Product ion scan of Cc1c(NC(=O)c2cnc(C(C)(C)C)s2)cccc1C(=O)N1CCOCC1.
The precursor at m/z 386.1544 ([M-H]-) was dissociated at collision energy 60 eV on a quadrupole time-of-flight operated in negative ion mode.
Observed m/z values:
116.0505 43 C8H6N-
132.0441 84 C8H6NO-
140.0545 999 C7H10NS-
190.0370 47
CCS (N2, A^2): 204.5
